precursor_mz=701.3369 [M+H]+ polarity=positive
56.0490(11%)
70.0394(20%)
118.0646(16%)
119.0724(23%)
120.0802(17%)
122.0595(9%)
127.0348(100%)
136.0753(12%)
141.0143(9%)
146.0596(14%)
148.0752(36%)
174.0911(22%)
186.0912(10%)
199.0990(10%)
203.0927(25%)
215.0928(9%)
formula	C37H42F2N8O4
class	Diazinanes / Piperazines
smiles	CCC(C(C)O)n1ncn(-c2ccc(N3CCN(c4ccc(OCC5COC(Cn6cncn6)(c6ccc(F)cc6F)C5)cc4)CC3)cc2)c1=O
name	Posaconazole
instrument	Orbitrap ID-X
collision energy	60% (normalized)
